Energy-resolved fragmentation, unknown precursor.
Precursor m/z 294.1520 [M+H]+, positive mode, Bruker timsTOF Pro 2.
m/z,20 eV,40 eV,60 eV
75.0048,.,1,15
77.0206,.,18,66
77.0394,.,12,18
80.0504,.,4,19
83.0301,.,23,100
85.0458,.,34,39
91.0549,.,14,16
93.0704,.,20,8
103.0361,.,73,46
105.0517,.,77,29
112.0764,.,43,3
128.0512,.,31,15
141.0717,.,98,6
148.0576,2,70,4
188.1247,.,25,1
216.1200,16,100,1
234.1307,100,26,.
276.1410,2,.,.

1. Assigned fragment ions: 234.1307 C11H18F2NO2+; 216.1200 C11H16F2NO+; 188.1247 C10H16F2N+; 148.0576 C6H8F2NO+; 128.0512 C6H7FNO+; 112.0764 C6H10NO+; 105.0517 C5H7F2+; 103.0361 C5H5F2+
2. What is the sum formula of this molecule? C13H21F2NO4
3. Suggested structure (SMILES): OC1(C(F)(F)C(=O)NC(CC)(CC)C(=O)OC)CCC1
4. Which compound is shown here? methyl 2-[2,2-difluoro-2-(1-hydroxycyclobutyl)acetamido]-2-ethylbutanoate
